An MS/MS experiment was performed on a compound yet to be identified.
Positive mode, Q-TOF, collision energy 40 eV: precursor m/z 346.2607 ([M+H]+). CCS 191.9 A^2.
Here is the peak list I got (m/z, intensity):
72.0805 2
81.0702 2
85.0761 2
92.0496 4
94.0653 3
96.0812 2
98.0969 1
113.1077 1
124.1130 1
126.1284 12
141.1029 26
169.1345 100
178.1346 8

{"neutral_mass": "345.2529", "precursor_ion": "C19H32N5O+", "fragments": "178.1346 C10H16N3+, 169.1345 C9H17N2O+, 141.1029 C7H13N2O+, 126.1284 C8H16N+, 92.0496 C6H6N+", "formula": "C19H31N5O", "rdbe": "7", "groups": "tertiary amine; urea; pyridine; piperidine; piperazine", "smiles": "CCN1CCCCC1CNC(=O)N1CCN(Cc2cccnc2)CC1"}
